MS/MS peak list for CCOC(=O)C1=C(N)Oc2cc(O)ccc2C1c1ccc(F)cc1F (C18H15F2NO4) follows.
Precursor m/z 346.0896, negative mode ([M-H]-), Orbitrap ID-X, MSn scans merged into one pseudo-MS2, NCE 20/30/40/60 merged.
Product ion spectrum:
BIG PEAKS [over 30%]: 193.0287, 213.0348
MID-SIZE PEAKS [5 to 30%]: 65.9978, 137.0392, 165.0339, 185.0400, 231.0452, 233.0409
